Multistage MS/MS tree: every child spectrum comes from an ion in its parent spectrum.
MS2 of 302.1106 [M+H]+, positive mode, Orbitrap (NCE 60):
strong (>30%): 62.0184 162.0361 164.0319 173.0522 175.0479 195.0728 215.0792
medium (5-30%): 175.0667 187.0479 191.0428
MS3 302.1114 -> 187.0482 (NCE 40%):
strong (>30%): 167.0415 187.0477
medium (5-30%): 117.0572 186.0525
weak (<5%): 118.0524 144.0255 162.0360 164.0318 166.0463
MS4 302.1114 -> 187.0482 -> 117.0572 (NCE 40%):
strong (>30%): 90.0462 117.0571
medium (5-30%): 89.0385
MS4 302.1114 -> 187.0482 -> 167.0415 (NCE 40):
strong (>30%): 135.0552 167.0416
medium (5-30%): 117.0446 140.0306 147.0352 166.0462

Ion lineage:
C13H15F3N3O2+ -(C5H9NO2)-> C8H6F3N2+ -(FH)-> C8H5F2N2+
Formula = C13H14F3N3O2
Smiles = O=C1OCCN1C1CCN(c2cccc(C(F)(F)F)n2)C1
